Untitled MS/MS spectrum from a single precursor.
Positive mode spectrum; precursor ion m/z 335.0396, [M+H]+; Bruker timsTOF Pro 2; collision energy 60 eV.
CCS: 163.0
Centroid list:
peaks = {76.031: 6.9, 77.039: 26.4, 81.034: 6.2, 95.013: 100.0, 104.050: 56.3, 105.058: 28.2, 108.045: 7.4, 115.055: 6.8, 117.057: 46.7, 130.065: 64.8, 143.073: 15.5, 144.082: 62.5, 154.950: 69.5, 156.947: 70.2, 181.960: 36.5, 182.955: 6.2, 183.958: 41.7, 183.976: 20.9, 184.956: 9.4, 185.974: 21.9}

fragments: 154.950 C6H4Br+; 144.082 C10H10N+; 130.065 C9H8N+; 104.050 C7H6N+; 95.013 C5H3O2+
diagnostic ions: 77.039 = phenyl
formula: C15H15BrN2O2
smiles: O=C(NC1CCN(c2ccccc2Br)C1)c1ccco1
